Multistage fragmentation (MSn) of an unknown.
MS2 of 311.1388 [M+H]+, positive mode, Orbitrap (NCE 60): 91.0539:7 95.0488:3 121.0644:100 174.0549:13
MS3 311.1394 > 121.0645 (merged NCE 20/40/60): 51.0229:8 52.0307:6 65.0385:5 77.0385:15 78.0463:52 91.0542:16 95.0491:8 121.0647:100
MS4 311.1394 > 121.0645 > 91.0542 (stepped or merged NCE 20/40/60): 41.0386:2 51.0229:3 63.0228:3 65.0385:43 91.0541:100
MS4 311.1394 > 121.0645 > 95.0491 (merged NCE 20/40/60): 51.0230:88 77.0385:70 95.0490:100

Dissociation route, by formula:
C18H19N2O3+ -(C10H10N2O2)-> C8H9O+ -(CH2O)-> C7H7+
C18H19N2O3+ -(C10H10N2O2)-> C8H9O+ -(C2H2)-> C6H7O+
Formula	C18H18N2O3
Class	Indoles and derivatives
Smiles	COc1ccc(CNC(=O)c2ccc3c(c2)CC(=O)N3C)cc1
Name	N-[(4-METHOXYPHENYL)METHYL]-1-METHYL-2-OXO-2,3-DIHYDRO-1H-INDOLE-5-CARBOXAMIDE
